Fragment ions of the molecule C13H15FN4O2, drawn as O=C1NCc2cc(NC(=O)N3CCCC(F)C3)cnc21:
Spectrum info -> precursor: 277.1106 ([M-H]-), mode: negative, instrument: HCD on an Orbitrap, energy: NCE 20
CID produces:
- 5 to 30%: 148.0510
- over 30%: 174.0302 257.1037 277.1099
